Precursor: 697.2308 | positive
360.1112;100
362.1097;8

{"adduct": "[2M+Na]+", "formula": "C14H19N5O3S", "instrument": "Bruker timsTOF Pro 2", "collision_energy": "20 eV", "ccs": "270.9"}
